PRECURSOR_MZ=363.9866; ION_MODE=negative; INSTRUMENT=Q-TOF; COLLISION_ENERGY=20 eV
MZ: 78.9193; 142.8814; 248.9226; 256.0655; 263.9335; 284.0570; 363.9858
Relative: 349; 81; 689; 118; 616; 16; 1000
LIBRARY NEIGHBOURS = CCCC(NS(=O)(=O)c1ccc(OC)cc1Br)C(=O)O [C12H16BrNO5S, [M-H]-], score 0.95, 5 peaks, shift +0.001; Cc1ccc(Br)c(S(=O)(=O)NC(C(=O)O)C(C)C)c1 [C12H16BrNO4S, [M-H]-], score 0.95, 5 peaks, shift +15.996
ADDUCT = [M-H]-
FORMULA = C12H16BrNO5S
PRECURSOR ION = C12H15BrNO5S-
FRAGMENTS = 263.9335 C7H7BrNO3S-, 256.0655 C11H14NO4S-, 248.9226 C7H6BrO3S-, 78.9193 Br-
DIAGNOSTIC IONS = 78.9193 = bromide
SMILES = COc1ccc(S(=O)(=O)NC(C(=O)O)C(C)C)c(Br)c1
